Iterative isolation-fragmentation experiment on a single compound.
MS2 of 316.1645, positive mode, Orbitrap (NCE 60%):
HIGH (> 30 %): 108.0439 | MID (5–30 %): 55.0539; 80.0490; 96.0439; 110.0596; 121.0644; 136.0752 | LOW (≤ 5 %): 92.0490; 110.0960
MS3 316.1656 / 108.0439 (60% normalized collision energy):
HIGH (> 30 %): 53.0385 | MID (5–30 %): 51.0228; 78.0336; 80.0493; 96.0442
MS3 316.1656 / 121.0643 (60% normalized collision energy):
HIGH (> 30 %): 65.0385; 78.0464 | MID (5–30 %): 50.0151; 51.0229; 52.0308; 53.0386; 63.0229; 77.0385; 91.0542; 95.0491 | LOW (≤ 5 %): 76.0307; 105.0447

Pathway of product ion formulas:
C17H22N3O3+, minus C11H16N2O2 gives C6H6NO+
C17H22N3O3+, minus C9H13N3O2 gives C8H9O+
Question: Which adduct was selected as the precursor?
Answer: [M+H]+
Question: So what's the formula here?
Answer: C17H21N3O3
Question: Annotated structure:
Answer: CCOc1ncccc1CNC(=O)NCc1cccc(OC)c1
Question: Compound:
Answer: 3-[(2-ETHOXYPYRIDIN-3-YL)METHYL]-1-[(3-METHOXYPHENYL)METHYL]UREA
